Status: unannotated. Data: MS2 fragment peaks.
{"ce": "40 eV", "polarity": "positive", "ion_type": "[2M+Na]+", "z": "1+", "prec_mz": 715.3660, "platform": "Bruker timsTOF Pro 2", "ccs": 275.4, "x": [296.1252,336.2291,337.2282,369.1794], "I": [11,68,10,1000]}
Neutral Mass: 346.1893
Precursor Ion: C38H52N4NaO8+
Fragments: 369.1794 C19H26N2NaO4+
Formula: C19H26N2O4
Groups: amide, alcohol, benzene ring, piperidine
Smiles: CNC(=O)CC1(O)CCCN(C(=O)c2ccc(OC3CCC3)cc2)C1
Name: 2-[1-(4-cyclobutoxybenzoyl)-3-hydroxypiperidin-3-yl]-N-methylacetamide
